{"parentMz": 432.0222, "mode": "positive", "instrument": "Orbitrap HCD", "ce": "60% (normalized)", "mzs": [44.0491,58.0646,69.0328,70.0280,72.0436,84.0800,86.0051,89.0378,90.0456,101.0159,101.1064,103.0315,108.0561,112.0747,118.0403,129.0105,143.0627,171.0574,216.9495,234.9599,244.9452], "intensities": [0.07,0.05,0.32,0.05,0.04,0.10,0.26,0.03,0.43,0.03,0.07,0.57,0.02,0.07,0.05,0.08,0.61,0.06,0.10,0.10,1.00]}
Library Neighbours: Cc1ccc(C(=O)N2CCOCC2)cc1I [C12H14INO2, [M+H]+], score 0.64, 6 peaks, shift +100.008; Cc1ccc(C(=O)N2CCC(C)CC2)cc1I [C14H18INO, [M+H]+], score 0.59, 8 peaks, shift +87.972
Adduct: [M+H]+
Formula: C15H18IN3O2S
Precursor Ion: C15H19IN3O2S+
Smiles: CCC1C(=O)NCCN1C(=S)NC(=O)c1ccc(C)c(I)c1
